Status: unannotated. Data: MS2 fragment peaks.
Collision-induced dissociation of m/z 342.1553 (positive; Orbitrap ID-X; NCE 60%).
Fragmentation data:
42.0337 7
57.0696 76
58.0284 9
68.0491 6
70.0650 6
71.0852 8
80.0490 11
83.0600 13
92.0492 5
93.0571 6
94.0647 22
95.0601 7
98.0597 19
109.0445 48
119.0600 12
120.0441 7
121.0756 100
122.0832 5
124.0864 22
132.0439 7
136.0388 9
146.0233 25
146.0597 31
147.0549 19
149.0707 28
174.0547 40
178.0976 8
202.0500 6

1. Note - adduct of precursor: [M+H]+
2. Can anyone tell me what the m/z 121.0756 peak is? C7H9N2+
3. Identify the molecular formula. C17H19N5O3
4. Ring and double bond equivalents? 11
5. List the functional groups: amide, lactam, benzene ring, pyrazole
6. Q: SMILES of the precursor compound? CN1C(=O)CC(C(=O)Nc2cccc(C(N)=O)c2)C1c1ccnn1C
